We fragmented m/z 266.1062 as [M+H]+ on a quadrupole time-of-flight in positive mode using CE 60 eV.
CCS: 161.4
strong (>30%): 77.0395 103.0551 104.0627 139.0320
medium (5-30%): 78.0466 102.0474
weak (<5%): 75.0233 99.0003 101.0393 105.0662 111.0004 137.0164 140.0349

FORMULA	C13H16ClN3O
GROUPS	aniline nitrogen; benzene ring; aryl chloride
SMILES	Cc1ccc(Cl)cc1CNc1nnc(C(C)C)o1
